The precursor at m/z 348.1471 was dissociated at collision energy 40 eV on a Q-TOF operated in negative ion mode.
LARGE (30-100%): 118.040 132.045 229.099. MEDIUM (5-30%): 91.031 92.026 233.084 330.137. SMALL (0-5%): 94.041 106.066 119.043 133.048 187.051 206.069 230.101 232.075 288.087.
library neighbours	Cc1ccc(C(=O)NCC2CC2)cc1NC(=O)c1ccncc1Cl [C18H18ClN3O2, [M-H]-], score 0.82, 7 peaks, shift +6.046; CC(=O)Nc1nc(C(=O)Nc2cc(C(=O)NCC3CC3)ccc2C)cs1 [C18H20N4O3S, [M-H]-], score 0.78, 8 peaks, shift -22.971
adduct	[M-H]-
neutral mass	349.1539
candidate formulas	C16H28FNO2S2 (-0.5 ppm), C11H21ClFN9O (+0.6 ppm), C19H19N5O2 (+1.4 ppm), C16H23ClF3N3 (+3.2 ppm); 54 CHNOPSFCl formulas within 10 ppm
formula	C19H19N5O2
smiles	Cc1ccc(C(=O)NCC2CC2)cc1NC(=O)c1cn2cccnc2n1
